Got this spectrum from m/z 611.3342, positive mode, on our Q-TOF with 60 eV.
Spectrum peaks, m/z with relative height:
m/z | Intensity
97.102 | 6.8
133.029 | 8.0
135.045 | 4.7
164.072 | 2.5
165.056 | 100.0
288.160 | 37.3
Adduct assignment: [2M+H]+
Neutral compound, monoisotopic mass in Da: 305.1627
Parent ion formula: C34H47N2O8+
Determine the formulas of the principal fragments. 288.160 C17H22NO3+, 165.056 C9H9O3+, 135.045 C8H7O2+, 133.029 C8H5O2+, 97.102 C7H13+
Peak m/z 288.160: C17H22NO3+
What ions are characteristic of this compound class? 135.045 = methylenedioxybenzyl or methoxybenzoyl
Molecular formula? C17H23NO4
How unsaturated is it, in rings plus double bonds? 7
Anyone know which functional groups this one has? carboxylic acid, amide, methoxy, benzene ring
What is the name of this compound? 2-methoxy-5-{[(3-methylcyclohexyl)formamido]methyl}benzoic acid
Predicted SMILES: COc1ccc(CNC(=O)C2CCCC(C)C2)cc1C(=O)O
